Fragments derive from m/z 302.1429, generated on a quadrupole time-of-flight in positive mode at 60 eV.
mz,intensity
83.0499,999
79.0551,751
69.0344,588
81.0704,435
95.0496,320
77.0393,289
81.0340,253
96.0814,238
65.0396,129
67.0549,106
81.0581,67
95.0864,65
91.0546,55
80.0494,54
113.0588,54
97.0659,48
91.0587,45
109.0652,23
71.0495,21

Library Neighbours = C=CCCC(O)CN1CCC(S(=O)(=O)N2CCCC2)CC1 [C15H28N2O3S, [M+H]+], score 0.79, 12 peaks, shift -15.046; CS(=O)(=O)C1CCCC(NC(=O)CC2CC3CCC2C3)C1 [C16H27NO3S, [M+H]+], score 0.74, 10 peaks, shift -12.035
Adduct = [M+H]+
Formula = C14H23NO4S
Precursor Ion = C14H24NO4S+
Smiles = CC1=C(C)CN(S(=O)(=O)CC2CC3COCC3O2)CC1
Name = rac-1-{[(3aR,6aR)-hexahydrofuro[2,3-c]furan-2-yl]methanesulfonyl}-4,5-dimethyl-1,2,3,6-tetrahydropyridine
